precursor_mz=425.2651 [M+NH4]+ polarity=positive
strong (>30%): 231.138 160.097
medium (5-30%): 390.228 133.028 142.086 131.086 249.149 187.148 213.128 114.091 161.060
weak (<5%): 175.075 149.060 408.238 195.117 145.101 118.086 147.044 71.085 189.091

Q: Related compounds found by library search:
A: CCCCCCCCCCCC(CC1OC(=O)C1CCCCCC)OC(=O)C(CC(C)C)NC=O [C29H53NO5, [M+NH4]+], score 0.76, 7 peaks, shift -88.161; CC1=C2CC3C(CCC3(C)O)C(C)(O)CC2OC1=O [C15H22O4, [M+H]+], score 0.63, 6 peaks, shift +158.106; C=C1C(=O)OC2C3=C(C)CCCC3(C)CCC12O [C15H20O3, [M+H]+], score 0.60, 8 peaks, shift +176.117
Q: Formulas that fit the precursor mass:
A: C18H30ClN9 (0.0 ppm), C22H33NO6 (+1.2 ppm), C20H35F2NO3S (+1.7 ppm), C14H31FN9O2P (-2.4 ppm); 26 CHNOPSFCl formulas within 5 ppm
Q: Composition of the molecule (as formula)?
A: C22H33NO6
Q: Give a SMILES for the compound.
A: C1CC(OC(=O)C(NC(C)=O)C(C)C)C2(C)C(CC=C3C(=O)OCC32O)C1(C)C
Q: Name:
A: Berkedrimane B
Q: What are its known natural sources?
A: Penicillium solitum
Q: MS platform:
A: Orbitrap ID-X
Q: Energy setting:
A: NCE 20
